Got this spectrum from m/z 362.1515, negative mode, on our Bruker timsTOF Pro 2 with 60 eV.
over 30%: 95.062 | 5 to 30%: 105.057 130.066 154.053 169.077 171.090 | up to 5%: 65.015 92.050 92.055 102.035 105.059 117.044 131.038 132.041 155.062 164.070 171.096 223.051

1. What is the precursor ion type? [M-H]-
2. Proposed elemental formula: C21H21N3O3
3. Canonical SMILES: COC(=O)c1cccc(NC(=O)c2c(C)nn(-c3ccccc3)c2C)c1C
